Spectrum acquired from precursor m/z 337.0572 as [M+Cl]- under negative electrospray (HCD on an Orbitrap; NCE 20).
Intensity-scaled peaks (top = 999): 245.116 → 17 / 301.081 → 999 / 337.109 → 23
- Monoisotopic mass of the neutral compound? 302.0878
- what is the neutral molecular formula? C13H13F3N2O3
- What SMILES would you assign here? O=C1CCCC(C(=O)Nc2ccc(OC(F)F)c(F)c2)N1
